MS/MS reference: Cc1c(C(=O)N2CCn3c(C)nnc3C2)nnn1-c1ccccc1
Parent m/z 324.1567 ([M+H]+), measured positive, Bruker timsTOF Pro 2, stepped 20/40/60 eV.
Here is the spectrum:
77.039	10
118.066	19
130.066	17
137.083	18
144.081	8
158.061	22
160.077	22
324.158	100
